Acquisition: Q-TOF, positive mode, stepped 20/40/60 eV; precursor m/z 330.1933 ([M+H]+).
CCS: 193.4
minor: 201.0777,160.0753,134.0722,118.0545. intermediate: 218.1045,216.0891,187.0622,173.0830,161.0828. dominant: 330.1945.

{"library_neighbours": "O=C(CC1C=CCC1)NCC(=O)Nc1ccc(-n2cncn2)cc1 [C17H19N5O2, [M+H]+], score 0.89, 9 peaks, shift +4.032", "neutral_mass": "329.1852", "formula": "C17H23N5O2", "precursor_ion": "C17H24N5O2+", "fragments": "187.0622 C9H7N4O+, 173.0830 C9H9N4+, 161.0828 C8H9N4+", "groups": "amide, benzene ring", "smiles": "C(C)(C)(C)C(C)C(=O)NCC(=O)Nc1ccc(-n2cncn2)cc1"}
